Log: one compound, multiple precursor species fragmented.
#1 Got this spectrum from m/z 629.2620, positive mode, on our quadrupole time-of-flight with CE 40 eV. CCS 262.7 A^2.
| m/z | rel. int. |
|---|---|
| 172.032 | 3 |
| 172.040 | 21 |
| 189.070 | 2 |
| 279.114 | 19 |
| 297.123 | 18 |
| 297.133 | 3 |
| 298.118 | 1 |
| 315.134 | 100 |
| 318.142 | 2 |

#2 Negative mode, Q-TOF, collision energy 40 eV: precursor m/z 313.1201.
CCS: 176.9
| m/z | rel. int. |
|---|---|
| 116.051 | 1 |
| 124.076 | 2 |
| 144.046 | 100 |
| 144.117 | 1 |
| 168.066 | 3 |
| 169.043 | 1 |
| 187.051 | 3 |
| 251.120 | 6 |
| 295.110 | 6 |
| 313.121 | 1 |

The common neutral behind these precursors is 314.1274 from 629.2620 as [2M+H]+, 314.1274 from 313.1201 as [M-H]-.
1. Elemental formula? C17H18N2O4
2. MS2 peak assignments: from the [M-H]- precursor, 295.110 C17H15N2O3-; 251.120 C16H15N2O-; 187.051 C10H7N2O2-; 168.066 C8H10NO3-; 144.046 C9H6NO-
3. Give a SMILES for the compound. O=C(NC1CCCC(C(=O)O)C1)c1cc2ccccc2c(=O)[nH]1
